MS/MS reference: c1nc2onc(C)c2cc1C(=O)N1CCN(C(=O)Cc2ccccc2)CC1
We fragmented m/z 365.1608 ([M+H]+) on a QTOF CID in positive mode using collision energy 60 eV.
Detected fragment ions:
66.0329;17 C4H4N+
78.0338;13 C5H4N+
91.0545;100 C7H7+
105.0453;30 C6H5N2+
117.0692;13
133.0398;29 C7H5N2O+
134.0259;9 C7H4NO2+
161.0350;53 C8H5N2O2+
Ion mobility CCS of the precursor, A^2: 194.7
